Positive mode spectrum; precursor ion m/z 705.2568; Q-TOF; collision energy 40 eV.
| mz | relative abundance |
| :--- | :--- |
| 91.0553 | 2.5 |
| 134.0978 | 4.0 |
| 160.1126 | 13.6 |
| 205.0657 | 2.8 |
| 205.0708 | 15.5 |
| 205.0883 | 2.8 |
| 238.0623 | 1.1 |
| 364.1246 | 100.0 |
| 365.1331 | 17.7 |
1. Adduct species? [2M+Na]+
2. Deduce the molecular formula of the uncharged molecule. C16H18F3N3O2
3. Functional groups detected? amide, benzene ring, imidazole, trifluoromethyl
4. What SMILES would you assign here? c12ccc(C(=O)N(CC)CC3CC3)cc1n(CC(F)(F)F)c(=O)[nH]2
